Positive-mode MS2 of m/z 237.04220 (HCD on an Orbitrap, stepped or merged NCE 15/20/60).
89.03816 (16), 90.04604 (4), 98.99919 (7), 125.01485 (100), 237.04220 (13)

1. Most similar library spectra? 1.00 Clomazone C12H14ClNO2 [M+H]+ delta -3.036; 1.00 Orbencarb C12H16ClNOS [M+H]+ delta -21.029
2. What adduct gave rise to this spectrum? [M+H]+
3. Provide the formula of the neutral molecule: C11H9ClN2O2
4. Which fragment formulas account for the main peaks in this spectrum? 125.01485 C7H6Cl+, 90.04604 C7H6+, 89.03816 C7H5+
5. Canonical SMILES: c1ccc(Cl)cc1Cn1cc(C(=O)O)cn1
